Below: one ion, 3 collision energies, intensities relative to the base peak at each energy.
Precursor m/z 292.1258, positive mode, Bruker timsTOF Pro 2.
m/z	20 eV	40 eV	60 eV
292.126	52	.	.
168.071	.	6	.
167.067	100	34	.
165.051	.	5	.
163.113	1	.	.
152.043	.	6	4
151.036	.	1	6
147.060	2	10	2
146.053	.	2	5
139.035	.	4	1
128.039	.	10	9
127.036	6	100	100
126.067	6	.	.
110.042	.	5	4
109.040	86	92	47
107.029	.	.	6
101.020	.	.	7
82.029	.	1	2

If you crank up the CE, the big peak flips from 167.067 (C10H9F2+) to 127.036 (C7H5F2+).
1. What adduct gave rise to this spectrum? [M+H]+
2. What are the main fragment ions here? 167.067 C10H9F2+, 127.036 C7H5F2+, 109.040 C5H5N2O+
3. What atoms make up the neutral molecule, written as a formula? C15H15F2N3O
4. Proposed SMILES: Cn1cc(C(=O)NC(c2cc(F)ccc2F)C2CC2)cn1
